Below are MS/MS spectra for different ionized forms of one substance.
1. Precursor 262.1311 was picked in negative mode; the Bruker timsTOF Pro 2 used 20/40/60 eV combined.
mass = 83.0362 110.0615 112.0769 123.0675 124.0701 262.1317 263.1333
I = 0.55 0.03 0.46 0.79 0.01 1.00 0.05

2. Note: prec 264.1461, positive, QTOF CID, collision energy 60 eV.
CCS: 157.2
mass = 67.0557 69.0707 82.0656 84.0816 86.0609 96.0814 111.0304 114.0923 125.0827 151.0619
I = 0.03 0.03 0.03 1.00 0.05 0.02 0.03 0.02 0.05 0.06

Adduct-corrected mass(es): 263.1384 from 262.1311 as [M-H]-; 263.1388 from 264.1461 as [M+H]+.
{"formula": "C12H17N5O2", "fragments": "from the [M-H]- precursor, 123.0675 C5H7N4-; 112.0769 C6H10NO-; 83.0362 C2H3N4-", "name": "N-(4-cyclopropyl-4H-1,2,4-triazol-3-yl)-3-methyl-2-oxopiperidine-3-carboxamide", "smiles": "CC1(C(=O)Nc2nncn2C2CC2)CCCNC1=O"}
